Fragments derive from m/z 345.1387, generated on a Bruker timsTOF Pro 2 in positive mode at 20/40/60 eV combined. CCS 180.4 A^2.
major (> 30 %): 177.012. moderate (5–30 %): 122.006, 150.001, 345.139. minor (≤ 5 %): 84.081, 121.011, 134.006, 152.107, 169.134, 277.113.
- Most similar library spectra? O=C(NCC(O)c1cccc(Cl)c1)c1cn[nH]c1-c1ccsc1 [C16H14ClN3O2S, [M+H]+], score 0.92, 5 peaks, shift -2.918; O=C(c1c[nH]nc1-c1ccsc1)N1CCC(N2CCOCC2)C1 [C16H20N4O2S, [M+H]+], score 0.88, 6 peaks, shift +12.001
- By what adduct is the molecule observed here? [M+H]+
- Which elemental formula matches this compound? C17H20N4O2S
- Main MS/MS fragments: 177.012 C8H5N2OS+; 169.134 C9H17N2O+
- Name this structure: N-(1-cyclopropanecarbonylpiperidin-4-yl)-3-(thiophen-3-yl)-1H-pyrazole-4-carboxamide
- SMILES: O=C(NC1CCN(C(=O)C2CC2)CC1)c1c[nH]nc1-c1ccsc1
